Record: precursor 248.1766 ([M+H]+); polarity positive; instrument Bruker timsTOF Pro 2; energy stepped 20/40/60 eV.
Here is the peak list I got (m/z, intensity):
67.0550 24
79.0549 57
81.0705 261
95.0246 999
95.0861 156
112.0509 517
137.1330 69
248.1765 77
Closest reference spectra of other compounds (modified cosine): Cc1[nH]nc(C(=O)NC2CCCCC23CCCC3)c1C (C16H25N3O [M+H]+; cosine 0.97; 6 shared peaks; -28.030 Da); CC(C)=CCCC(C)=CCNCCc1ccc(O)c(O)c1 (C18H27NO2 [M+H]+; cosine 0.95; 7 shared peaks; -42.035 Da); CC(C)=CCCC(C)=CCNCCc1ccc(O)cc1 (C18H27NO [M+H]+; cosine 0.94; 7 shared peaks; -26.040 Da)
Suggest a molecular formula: C14H21N3O
What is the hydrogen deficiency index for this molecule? 6
Translate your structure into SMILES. [nH]1ccc(C(=O)NC2CCCCC23CCCC3)n1
